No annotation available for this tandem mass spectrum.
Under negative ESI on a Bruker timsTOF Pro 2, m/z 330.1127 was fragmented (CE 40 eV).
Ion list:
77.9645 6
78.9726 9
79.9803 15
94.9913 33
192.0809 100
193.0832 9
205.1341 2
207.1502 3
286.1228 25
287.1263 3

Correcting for [M-H]-, the parent compound comes out at 330.1127 + 1.0073 = 331.1200 Da.
At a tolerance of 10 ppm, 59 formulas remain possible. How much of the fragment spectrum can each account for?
C11H23F2N3O2S2 0.0 ppm, 98%
C13H21N3O5S -0.7 ppm, 98%
C10H22FN3O6S -4.1 ppm, 98%
C11H26NO6PS -5.6 ppm, 94%
C12H26ClNO5S -6.2 ppm, 98%
Rather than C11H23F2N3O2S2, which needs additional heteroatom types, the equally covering C13H21N3O5S is selected (-0.7 ppm, RDBE 5).
Fragment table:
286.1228 C12H20N3O3S-, loss of carbon dioxide (CO2)
207.1502 C12H19N2O-, loss of CHNO4S
192.0809 C6H14N3O2S-, loss of C7H6O3
94.9913 H3N2O2S-, loss of C13H17NO3
79.9803 H2NO2S-, loss of C13H18N2O3
78.9726 HNO2S-, loss of C13H19N2O3
77.9645 NO2S-, loss of C13H20N2O3
Here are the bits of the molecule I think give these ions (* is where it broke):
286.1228 *C1(C(=O)N2CCCC(CNS(N)(=O)=O)C2)CC=CC1
207.1502 *NCC1CCCN(C(=O)C2(*)CC=CC2)C1
192.0809 *N1CCCC(CNS(N)(=O)=O)C1
94.9913 *NS(N)(=O)=O
The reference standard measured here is 1-{3-[(sulfamoylamino)methyl]piperidine-1-carbonyl}cyclopent-3-ene-1-carboxylic acid, C13H21N3O5S, NS(=O)(=O)NCC1CCCN(C(=O)C2(C(=O)O)CC=CC2)C1.
